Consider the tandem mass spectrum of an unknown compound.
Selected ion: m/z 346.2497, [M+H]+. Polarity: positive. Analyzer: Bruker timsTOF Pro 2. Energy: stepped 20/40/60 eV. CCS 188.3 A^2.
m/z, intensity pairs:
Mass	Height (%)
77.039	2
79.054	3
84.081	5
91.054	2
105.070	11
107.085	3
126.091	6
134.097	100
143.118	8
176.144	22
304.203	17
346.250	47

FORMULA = C20H31N3O2
SMILES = CC(=O)N1CCC(NC(=O)CN(c2cc(C)ccc2C)C(C)C)CC1
